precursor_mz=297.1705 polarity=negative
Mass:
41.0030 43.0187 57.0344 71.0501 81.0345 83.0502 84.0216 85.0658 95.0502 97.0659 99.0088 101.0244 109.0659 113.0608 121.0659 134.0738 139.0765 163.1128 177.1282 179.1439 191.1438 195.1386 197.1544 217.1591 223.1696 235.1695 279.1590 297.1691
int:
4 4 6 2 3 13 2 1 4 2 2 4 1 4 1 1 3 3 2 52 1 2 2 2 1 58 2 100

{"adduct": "[M-H]-", "neutral_mass": "298.1780", "candidate_formulas": "C14H28F2O2S (-0.1 ppm), C16H26O5 (-0.8 ppm), C11H27ClN4O3 (+2.0 ppm), C17H27FOS (+3.7 ppm), C13H27FO6 (-4.7 ppm); 11 CHNOPSFCl formulas within 5 ppm", "formula": "C16H26O5", "precursor_ion": "C16H25O5-", "fragments": "235.1695 C15H23O2-; 179.1439 C12H19O-; 95.0502 C6H7O-; 83.0502 C5H7O-; 57.0344 C3H5O-", "class": "Fatty Acyls / Fatty acids and conjugates", "np_class": "Fatty acids; Eicosanoids", "smiles": "CC(O)CCCC=CC1CC(O)CC1C(O)C=CC(=O)O", "name": "4-Epi-7-epi-brefeldin A seco-acid", "instrument": "Orbitrap ID-X, MSn scans merged into one pseudo-MS2", "collision_energy": "merged NCE 20/30/40/60"}
